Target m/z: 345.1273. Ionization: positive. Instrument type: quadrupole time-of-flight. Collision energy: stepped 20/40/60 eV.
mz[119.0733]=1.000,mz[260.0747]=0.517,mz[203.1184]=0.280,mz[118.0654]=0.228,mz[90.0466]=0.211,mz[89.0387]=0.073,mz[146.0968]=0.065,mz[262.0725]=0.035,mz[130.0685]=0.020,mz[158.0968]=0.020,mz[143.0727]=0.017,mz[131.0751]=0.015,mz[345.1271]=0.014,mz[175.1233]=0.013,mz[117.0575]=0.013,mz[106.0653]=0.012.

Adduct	[M+H]+
Neutral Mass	344.1195
Formula	C18H20N2O3S
Smiles	O=C(CNc1cccc(CS(=O)(=O)c2ccccc2)c1)NC1CC1
